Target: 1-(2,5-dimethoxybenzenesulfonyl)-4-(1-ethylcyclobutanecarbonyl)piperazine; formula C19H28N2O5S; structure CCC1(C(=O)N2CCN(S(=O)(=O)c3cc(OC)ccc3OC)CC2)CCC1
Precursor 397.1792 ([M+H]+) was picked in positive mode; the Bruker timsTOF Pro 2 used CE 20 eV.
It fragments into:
83.087 52 C6H11+
111.082 9 C7H11O+
285.092 3 C12H17N2O4S+
287.107 100 C12H19N2O4S+
397.181 56 C19H29N2O5S+
Ion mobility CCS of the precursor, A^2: 193.9
